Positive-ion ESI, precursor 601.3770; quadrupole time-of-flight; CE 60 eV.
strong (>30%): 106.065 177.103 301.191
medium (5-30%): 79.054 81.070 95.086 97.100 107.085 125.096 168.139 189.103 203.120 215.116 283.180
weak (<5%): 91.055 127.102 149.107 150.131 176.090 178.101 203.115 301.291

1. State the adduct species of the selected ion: [2M+H]+
2. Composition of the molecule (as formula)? C18H24N2O2
3. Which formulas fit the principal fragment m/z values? 301.191 C18H25N2O2+; 189.103 C11H13N2O+; 177.103 C10H13N2O+; 125.096 C8H13O+; 107.085 C8H11+; 106.065 C7H8N+; 95.086 C7H11+; 81.070 C6H9+
4. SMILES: O=C1C(NC2CCCC3OCCC23)CCN1c1ccccc1
